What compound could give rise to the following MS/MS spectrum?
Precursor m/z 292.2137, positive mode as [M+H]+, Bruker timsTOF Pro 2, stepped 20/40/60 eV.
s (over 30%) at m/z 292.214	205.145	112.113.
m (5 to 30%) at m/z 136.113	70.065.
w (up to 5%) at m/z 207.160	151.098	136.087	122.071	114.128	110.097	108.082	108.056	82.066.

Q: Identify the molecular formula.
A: C15H25N5O
Q: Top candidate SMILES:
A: C1CN(C2CCCN(C(C)C)C2=O)CCC1c1nnc[nH]1
